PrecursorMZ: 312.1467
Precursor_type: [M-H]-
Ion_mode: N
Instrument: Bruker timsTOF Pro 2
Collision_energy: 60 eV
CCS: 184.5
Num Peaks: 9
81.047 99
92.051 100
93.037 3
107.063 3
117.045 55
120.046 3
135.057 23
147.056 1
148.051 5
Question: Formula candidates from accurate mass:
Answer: C16H19N5O2 (+0.3 ppm), C14H24N3O3P (-5.0 ppm), C10H21F2N5O4 (-7.0 ppm); 25 CHNOPSFCl formulas within 10 ppm
Question: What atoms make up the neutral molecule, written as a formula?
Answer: C16H19N5O2
Question: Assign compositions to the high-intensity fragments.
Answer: 148.051 C7H6N3O-, 135.057 C7H7N2O-, 117.045 C7H5N2-, 92.051 C6H6N-, 81.047 C4H5N2-
Question: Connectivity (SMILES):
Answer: Cc1nc(C(=O)N2CCN(c3ccc(C(N)=O)cc3)CC2)c[nH]1
Question: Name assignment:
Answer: 4-[4-(2-methyl-1H-imidazole-4-carbonyl)piperazin-1-yl]benzamide
